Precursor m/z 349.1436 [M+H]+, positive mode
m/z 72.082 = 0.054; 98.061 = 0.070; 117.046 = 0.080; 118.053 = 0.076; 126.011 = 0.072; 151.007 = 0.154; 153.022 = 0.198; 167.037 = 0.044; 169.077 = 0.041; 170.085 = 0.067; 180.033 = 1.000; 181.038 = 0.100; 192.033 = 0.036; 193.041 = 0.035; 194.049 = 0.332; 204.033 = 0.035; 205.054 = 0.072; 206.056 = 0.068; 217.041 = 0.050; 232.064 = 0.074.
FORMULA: C17H21ClN4O2
GROUPS: amide, alcohol, nitrile, pyridine, piperidine, pyrrolidine, aryl chloride
SMILES: Cc1c(Cl)cnc(N2CCCC(O)(C(=O)N3CCCC3)C2)c1C#N
INSTRUMENT: Bruker timsTOF Pro 2
COLLISION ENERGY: 60 eV
CCS: 181.1
